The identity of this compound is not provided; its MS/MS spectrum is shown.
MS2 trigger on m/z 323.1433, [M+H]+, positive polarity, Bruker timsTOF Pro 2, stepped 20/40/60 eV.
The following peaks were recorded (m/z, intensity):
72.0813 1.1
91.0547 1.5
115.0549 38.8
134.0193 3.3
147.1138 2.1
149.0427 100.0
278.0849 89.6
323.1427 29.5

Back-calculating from [M+H]+, 323.1433 - 1.0073 yields a neutral mass of 322.1360 Da.
45 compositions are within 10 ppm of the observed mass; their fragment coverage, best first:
C16H22N2O3S +2.8 ppm, 100%
C10H23N6O2PS +6.0 ppm, 84%
C9H19FN8O2S +7.6 ppm, 84%
C13H20F2N2O5 +6.2 ppm, 82%
Best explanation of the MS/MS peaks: C16H22N2O3S (+2.8 ppm, RDBE 7).
The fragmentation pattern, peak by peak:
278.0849 C14H16NO3S+, loss of dimethylamine or ethylamine (C2H7N)
149.0427 C9H9S+, loss of C7H14N2O3
134.0193 C8H6S+, loss of C8H17N2O3
115.0549 C9H7+, loss of C7H16N2O3S
This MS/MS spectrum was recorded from CN(C)CCN(CC(=O)O)C(=O)C1SCCc2ccccc21, which has the formula C16H22N2O3S.
Alternative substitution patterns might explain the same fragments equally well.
